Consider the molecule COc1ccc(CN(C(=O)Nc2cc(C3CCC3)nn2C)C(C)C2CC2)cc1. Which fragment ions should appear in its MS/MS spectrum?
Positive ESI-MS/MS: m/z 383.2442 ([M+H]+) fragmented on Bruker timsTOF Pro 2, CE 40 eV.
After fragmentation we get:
121.065 60
124.088 5
150.067 66
152.119 4
178.098 100
192.151 3
Collision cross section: 201.2
